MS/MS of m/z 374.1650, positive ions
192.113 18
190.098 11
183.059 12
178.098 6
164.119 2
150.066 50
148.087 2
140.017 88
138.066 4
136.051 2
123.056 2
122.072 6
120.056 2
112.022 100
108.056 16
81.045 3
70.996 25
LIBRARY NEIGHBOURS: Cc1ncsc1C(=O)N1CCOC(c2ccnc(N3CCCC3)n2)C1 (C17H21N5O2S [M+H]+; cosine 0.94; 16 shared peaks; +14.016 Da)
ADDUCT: [M+H]+
NEUTRAL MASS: 373.1572
CANDIDATE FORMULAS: C18H23N5O2S (+1.3 ppm), C16H30Cl2FNO3 (-2.6 ppm), C21H25FNO2P (-8.0 ppm), C18H28FNO2S2 (+8.5 ppm); 75 CHNOPSFCl formulas within 10 ppm
FORMULA: C18H23N5O2S
FRAGMENTS: 192.113 C10H14N3O+, 150.066 C7H8N3O+, 140.017 C6H6NOS+, 112.022 C5H6NS+, 108.056 C5H6N3+
GROUPS: amide, morpholine, pyrrolidine, thiazole, pyrimidine
SMILES: Cc1nc(C)c(C(=O)N2CCOC(c3ccnc(N4CCCC4)n3)C2)s1
INSTRUMENT: Bruker timsTOF Pro 2
COLLISION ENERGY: 60 eV
CCS: 191.1
